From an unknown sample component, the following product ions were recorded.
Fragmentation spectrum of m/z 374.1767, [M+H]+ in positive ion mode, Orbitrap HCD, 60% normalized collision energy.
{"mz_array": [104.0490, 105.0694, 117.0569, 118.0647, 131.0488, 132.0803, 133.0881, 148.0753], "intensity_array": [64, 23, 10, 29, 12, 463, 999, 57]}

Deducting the [M+H]+ adduct from the precursor gives 374.1767 - 1.0073 = 373.1694 Da.
Of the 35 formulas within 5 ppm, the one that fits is C21H27NO3S (-4.7 ppm, RDBE 9).
My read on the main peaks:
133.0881 C9H11N+, loss of C12H17O3S
132.0803 C9H10N+, loss of C12H18O3S
104.0490 C7H6N+, loss of C14H22O3S
Substructures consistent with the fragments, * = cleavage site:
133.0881 *N1CCCc2ccccc21
132.0803 *N1CCCc2ccccc21
The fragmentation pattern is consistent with c1c(C(C)C)c(C)cc(OCC)c1S(=O)(=O)N1CCCc2ccccc21, formula C21H27NO3S.
